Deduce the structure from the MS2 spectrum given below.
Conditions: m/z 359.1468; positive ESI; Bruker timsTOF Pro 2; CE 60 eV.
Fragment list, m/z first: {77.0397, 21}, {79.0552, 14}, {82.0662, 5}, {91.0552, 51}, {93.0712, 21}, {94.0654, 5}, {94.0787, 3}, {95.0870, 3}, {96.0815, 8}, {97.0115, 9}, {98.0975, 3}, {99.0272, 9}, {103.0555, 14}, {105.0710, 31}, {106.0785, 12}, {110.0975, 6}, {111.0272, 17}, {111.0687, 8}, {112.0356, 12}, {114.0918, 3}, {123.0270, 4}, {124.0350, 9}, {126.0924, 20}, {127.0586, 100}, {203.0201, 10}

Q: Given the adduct [M+H]+, what is the neutral mass? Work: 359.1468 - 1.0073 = 358.1395 Da.
A 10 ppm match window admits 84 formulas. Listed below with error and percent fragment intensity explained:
C11H21F3N6O2S -1.0 ppm, 94%
C14H20F2N6OS +2.2 ppm, 98%
C16H26N2O3S2 +2.9 ppm, 100%
Scoring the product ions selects C16H26N2O3S2 (mass error +2.9 ppm, RDBE 5).
Fragments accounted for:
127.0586 C7H11S+, loss of C9H16N2O3S
105.0710 C8H9+, loss of C8H18N2O3S2
93.0712 C7H9+, loss of C9H18N2O3S2
91.0552 C7H7+, loss of C9H20N2O3S2
77.0397 C6H5+, loss of C10H22N2O3S2
Answer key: 5-tert-butyl-N-[(4-cyclopropylmorpholin-2-yl)methyl]thiophene-2-sulfonamide (C16H26N2O3S2); SMILES C1COC(CNS(=O)(=O)c2ccc(C(C)(C)C)s2)CN1C1CC1
